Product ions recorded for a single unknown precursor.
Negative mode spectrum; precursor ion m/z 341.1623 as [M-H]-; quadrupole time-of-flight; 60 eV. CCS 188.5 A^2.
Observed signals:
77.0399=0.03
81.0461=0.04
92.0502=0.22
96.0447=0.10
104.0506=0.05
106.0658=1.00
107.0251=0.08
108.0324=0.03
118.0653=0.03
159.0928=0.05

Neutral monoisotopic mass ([M-H]-): 341.1623 + 1.0073 = 342.1696 Da
Accurate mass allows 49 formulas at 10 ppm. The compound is C18H22N4O3 (+1.1 ppm, 10 rings plus double bonds).
Fragment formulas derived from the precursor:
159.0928 C10H11N2-, loss of C8H10N2O3
107.0251 C5H3N2O-, loss of C13H18N2O2
106.0658 C7H8N-, loss of C11H13N3O3
104.0506 C7H6N-, loss of C11H15N3O3
96.0447 C5H6NO-, loss of C13H15N3O2
92.0502 C6H6N-, loss of C12H15N3O3
81.0461 C4H5N2-, loss of C14H16N2O3
Which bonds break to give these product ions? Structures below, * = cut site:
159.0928 *N1CCN(c2ccccc2)CC1
96.0447 *c1c(C)noc1C
92.0502 *N(*)c1ccccc1
81.0461 *N1CCN(*)CC1
Candidate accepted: Cc1noc(C)c1CNC(=O)C(=O)N1CCN(c2ccccc2)CC1, C18H22N4O3.
